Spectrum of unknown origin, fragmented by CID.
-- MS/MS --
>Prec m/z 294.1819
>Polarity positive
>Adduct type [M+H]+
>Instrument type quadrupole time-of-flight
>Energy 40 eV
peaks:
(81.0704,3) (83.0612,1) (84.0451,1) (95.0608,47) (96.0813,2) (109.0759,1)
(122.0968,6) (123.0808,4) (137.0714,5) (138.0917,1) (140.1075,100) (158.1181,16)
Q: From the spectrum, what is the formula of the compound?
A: C15H23N3O3
Q: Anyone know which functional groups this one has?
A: carboxylic acid, amide, piperidine, pyrazole
Q: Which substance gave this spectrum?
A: 3-{1-[3-(1-methyl-1H-pyrazol-4-yl)propanoyl]piperidin-2-yl}propanoic acid
Q: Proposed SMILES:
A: Cn1cc(CCC(=O)N2CCCCC2CCC(=O)O)cn1
